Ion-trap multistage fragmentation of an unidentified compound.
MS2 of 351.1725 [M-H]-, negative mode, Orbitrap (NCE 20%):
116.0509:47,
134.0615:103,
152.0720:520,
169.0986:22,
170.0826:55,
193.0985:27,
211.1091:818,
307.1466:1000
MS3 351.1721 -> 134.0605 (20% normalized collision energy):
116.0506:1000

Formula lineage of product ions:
C18H24FN2O4- -(C10H16FNO3)-> C8H8NO-
Formula	C18H25FN2O4
Smiles	CC(O)C(NC(=O)C1CCCC1)C(=O)NCC(O)c1ccccc1F
